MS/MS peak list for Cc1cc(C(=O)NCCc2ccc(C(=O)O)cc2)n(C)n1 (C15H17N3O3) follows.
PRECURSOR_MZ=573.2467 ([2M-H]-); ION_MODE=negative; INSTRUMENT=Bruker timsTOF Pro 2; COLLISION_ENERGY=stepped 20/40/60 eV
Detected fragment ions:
strong (>30%): 286.1197
medium (5-30%): 242.1294
weak (<5%): 135.0449 95.0618
CCS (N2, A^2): 236.9
